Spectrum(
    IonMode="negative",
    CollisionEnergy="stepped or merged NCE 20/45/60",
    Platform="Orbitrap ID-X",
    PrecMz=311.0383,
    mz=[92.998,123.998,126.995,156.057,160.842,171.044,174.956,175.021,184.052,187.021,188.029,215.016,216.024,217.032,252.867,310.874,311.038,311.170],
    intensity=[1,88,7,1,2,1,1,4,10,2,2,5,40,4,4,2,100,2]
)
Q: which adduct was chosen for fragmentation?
[M-H]-
Which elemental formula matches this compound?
C17H12O4S
In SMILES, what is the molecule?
O=C(Oc1ccc(Sc2ccc(O)cc2)cc1)c1ccco1
